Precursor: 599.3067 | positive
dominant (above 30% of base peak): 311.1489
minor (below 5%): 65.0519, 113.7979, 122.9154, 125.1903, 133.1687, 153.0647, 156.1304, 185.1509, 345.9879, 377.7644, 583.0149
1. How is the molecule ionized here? [2M+Na]+
2. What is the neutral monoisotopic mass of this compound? 288.1586
3. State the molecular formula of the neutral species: C15H20N4O2
4. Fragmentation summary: 311.1489 C15H20N4NaO2+, 153.0647 C7H9N2O2+
5. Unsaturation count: 8
6. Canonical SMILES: O=C(c1[nH]nc2c1CCCC2)N1CCN(C2CC2)C(=O)C1
7. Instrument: Bruker timsTOF Pro 2
8. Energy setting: 60 eV
9. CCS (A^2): 289.8
